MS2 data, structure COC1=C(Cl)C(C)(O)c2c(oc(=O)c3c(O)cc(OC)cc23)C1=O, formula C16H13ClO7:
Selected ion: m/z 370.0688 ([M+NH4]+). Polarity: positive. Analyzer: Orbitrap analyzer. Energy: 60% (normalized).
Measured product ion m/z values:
S [> 30 %] at m/z 309.0168 274.0479 218.0579 292.0137 273.0401 337.0110 201.0547 301.0347 205.0863 229.0500 259.0597 245.0455 302.0432 272.0315 248.9947 190.0623.
